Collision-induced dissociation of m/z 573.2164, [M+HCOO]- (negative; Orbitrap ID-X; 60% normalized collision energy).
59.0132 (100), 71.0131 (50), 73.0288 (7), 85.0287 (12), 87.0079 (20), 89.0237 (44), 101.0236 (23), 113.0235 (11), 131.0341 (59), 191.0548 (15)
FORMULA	C25H36O12
FRAGMENTS	191.0548 C7H11O6-, 131.0341 C5H7O4-, 101.0236 C4H5O3-, 89.0237 C3H5O3-, 87.0079 C3H3O3-, 85.0287 C4H5O2-, 71.0131 C3H3O2-, 59.0132 C2H3O2-
DIAGNOSTIC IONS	113.0235 = hexuronic-acid or hexose ring fragment, 59.0132 = acetate or sugar cross-ring ion
GROUPS	alcohol, glycoside, alkyne
SMILES	OCC=CC#CC#CC=CCCC(CCO)OC1OC(CO)C(O)C(O)C1OC1OCC(O)C(O)C1O
NAME	Coreoside b
